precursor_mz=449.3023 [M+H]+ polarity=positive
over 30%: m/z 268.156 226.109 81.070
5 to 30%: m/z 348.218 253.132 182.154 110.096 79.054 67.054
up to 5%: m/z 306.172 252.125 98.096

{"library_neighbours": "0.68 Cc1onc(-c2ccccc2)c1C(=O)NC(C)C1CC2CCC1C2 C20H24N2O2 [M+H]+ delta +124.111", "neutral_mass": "448.2951", "candidate_formulas": "C26H36N6O (-0.1 ppm), C14H39F2N10O2P (-2.9 ppm), C15H39ClF2N10O (-3.3 ppm); 29 CHNOPSFCl formulas within 5 ppm", "formula": "C26H36N6O", "fragments": "268.156 C15H18N5+, 226.109 C12H12N5+, 81.070 C6H9+", "rdbe": "12", "class": "Indazoles", "smiles": "CC(C)c1c2cc(-c3ccnc(NC4CCC(NC5CCOCC5)CC4)n3)ccc2nn1C", "instrument": "Orbitrap ID-X", "collision_energy": "60% (normalized)"}
